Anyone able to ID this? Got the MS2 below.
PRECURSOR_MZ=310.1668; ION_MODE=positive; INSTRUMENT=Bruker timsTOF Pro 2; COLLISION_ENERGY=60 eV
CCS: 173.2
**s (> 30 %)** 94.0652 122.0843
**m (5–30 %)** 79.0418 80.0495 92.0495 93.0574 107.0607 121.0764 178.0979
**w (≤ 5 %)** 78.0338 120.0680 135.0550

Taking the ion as [M+H]+, the neutral mass is 310.1668 - 1.0073 = 309.1595 Da.
Got 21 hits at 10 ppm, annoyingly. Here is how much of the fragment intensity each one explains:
C17H19N5O +1.8 ppm, 100%
C14H20FN5O2 -1.9 ppm, 100%
C15H24N3O2P -3.5 ppm, 100%
Tied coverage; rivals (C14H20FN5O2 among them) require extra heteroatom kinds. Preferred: C17H19N5O, +1.8 ppm, RDBE 11.
Main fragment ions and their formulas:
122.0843 C7H10N2+, loss of C10H10N3O
121.0764 C7H9N2+, loss of C10H11N3O
107.0607 C6H7N2+, loss of C11H13N3O
94.0652 C6H8N+, loss of C11H12N4O
80.0495 C5H6N+, loss of C12H14N4O
Cleavage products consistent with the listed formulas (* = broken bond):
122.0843 *c1ccnc(N(C)C)c1
121.0764 *c1ccnc(N(C)C)c1
94.0652 *Cc1cccnc1
80.0495 *c1cccnc1
The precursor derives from N-(2-cyanoethyl)-2-(dimethylamino)-N-[(pyridin-3-yl)methyl]pyridine-4-carboxamide (C17H19N5O), SMILES CN(C)c1cc(C(=O)N(CCC#N)Cc2cccnc2)ccn1.
